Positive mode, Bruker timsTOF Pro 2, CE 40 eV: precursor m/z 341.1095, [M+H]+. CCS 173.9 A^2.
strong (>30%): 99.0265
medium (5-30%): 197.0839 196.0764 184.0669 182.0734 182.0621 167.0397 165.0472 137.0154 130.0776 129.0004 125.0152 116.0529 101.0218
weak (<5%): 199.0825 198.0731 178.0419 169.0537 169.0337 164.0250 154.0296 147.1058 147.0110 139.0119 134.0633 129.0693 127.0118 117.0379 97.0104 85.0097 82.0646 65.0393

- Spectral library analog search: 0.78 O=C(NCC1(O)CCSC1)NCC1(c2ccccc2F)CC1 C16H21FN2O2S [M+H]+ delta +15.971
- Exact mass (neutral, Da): 340.1012
- Candidate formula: C16H21ClN2O2S
- How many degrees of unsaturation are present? 7
- Connectivity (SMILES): O=C(NCC1(O)CCSC1)NCC1(c2ccc(Cl)cc2)CC1
- What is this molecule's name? 3-{[1-(4-chlorophenyl)cyclopropyl]methyl}-1-[(3-hydroxythiolan-3-yl)methyl]urea
